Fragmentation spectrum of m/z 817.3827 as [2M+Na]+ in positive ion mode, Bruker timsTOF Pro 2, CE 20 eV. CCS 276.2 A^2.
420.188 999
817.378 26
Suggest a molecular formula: C20H26F3N3O2.
